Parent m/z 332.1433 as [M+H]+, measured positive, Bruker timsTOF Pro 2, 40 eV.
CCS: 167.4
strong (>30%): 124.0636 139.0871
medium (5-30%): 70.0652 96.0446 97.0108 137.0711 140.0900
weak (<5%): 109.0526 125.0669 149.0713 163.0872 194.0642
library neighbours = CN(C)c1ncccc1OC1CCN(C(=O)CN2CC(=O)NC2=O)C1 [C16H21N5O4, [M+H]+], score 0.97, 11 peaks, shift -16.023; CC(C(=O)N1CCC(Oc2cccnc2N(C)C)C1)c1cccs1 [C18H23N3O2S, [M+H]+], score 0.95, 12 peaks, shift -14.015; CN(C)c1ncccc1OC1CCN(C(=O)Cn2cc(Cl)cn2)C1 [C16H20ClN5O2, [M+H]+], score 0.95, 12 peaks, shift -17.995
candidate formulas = C17H21N3O2S (+1.7 ppm), C14H25ClF3NS (+3.6 ppm), C12H27FNO4PS (-6.7 ppm), C19H19F2NO2 (-7.1 ppm), C15H20F3N3S (+9.1 ppm); 53 CHNOPSFCl formulas within 10 ppm
formula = C17H21N3O2S
fragments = 194.0642 C10H12NOS+; 149.0713 C8H9N2O+; 139.0871 C7H11N2O+; 137.0711 C7H9N2O+; 124.0636 C6H8N2O+; 97.0108 C5H5S+; 96.0446 C5H6NO+; 70.0652 C4H8N+
smiles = CN(C)c1ncccc1OC1CCN(C(=O)Cc2cccs2)C1
